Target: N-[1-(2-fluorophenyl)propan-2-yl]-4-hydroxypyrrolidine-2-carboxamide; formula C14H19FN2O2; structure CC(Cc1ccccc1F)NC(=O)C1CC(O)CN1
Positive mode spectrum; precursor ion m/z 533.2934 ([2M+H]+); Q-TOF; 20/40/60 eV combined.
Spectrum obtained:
intense: 267.151 [C14H20FN2O2+] | moderate: 86.061 [C4H8NO+]; 154.103 [C9H13FN+] | faint: 109.045 [C7H6F+]; 137.076 [C9H10F+]
Collision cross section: 218.4
